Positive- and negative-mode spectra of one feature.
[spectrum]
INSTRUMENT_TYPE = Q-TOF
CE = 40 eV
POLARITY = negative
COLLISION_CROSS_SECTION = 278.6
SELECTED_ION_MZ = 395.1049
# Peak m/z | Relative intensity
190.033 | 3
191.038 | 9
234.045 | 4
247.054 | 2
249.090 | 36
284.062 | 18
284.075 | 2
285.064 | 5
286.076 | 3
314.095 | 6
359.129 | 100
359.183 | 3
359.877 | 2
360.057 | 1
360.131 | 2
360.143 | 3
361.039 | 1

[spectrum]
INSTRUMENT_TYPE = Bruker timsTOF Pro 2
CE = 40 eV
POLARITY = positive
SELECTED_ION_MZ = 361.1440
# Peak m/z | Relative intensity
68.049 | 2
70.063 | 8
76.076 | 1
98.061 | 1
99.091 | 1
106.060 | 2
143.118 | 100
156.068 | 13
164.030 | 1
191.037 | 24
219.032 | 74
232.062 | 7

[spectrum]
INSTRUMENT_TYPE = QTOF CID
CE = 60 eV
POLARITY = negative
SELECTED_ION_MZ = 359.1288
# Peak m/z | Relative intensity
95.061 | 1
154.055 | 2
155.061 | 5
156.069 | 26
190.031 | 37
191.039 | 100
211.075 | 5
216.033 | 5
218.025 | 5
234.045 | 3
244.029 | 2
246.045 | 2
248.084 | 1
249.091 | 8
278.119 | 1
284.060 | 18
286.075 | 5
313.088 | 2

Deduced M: 360.1355 from 395.1049 as [M+Cl]-; 360.1367 from 361.1440 as [M+H]+; 360.1361 from 359.1288 as [M-H]-.
Formula: C18H21ClN4O2
Fragments: from the [M+Cl]- precursor, 359.129 C18H20ClN4O2-; 286.076 C15H13ClN3O-; 191.038 C10H8ClN2-
Name: 4-[(4aS,7aR)-4-methyl-octahydropyrrolo[3,4-b][1,4]oxazine-6-carbonyl]-2-(3-chlorophenyl)-5-methyl-1H-imidazole
Smiles: C1CN(C)C2CN(C(=O)c3nc(-c4cccc(Cl)c4)[nH]c3C)CC2O1
